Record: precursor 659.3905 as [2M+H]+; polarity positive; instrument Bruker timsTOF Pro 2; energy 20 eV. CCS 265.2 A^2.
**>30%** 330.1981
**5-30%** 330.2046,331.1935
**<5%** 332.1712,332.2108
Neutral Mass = 329.1903
Formula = C19H24FN3O
Precursor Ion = C38H49F2N6O2+
